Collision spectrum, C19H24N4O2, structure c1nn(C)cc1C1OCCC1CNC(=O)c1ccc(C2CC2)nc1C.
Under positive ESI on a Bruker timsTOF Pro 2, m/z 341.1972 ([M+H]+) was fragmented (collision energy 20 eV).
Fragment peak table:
strong (>30%): 341.198 [C19H25N4O2+] 189.103 [C11H13N2O+] 165.103 [C9H13N2O+] 160.076 [C10H10NO+] 153.103 [C8H13N2O+]
medium (5-30%): 259.145 [C15H19N2O2+] 178.087 177.103 [C10H13N2O+]
weak (<5%): 312.171 [C18H22N3O2+] 147.092 [C9H11N2+] 83.050 [C5H7O+]
